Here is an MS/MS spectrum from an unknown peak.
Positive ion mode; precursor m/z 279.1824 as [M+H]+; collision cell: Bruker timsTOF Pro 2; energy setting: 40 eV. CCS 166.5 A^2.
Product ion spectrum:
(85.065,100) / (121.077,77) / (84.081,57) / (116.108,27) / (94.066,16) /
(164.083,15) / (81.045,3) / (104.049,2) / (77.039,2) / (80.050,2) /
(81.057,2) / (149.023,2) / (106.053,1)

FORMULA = C14H22N4O2
RDBE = 6
GROUPS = methoxy; urea; pyrazole
NAME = 3-methyl-3-[(1s,3s)-3-methoxycyclobutyl]-1-(4,5,6,7-tetrahydro-1H-indazol-5-yl)urea
SMILES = COC1CC(N(C)C(=O)NC2CCc3[nH]ncc3C2)C1
